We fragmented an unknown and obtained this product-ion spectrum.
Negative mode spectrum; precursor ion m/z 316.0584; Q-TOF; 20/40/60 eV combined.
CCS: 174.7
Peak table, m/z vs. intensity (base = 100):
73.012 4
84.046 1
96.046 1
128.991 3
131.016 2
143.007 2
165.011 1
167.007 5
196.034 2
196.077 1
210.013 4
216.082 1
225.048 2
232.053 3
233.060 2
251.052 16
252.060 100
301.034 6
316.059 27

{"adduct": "[M-H]-", "neutral_losses": "CH3 (a methyl radical) to 301.034", "formula": "C14H17ClFNO2S", "smiles": "CC(CS(C)=O)C(=O)NC1CC1c1ccc(Cl)c(F)c1"}
